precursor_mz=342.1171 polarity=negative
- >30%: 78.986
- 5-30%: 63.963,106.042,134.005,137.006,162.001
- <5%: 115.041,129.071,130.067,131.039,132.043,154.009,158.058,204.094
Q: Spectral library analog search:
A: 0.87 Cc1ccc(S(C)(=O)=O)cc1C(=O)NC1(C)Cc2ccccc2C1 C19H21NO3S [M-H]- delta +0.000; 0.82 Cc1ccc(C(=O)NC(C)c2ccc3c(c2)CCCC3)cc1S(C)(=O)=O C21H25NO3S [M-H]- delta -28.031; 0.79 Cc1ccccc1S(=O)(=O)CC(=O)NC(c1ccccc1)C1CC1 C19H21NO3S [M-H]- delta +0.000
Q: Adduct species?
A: [M-H]-
Q: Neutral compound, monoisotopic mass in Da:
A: 343.1242
Q: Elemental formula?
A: C19H21NO3S
Q: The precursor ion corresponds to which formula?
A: C19H20NO3S-
Q: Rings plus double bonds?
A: 10
Q: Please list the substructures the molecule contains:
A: amide; sulfone; benzene ring
Q: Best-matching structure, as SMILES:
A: Cc1ccc(C(=O)NC2(C)Cc3ccccc3C2)cc1S(C)(=O)=O
Q: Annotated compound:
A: 3-methanesulfonyl-4-methyl-N-(2-methyl-2,3-dihydro-1H-inden-2-yl)benzamide
Q: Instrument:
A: Bruker timsTOF Pro 2
Q: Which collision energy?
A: 60 eV
Q: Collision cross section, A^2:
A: 188.6
